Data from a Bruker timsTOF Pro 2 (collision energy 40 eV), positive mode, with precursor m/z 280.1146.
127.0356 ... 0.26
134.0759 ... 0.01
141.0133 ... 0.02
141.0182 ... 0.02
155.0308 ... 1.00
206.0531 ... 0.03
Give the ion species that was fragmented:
[M+H-H2O]+
Neutral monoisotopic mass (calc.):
297.1176
Anyone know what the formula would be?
C15H17F2NO3
Can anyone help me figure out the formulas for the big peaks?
155.0308 C8H5F2O+; 127.0356 C7H5F2+
Report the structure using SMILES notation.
O=C(O)CC1CCCCN1C(=O)c1ccc(C(F)F)cc1
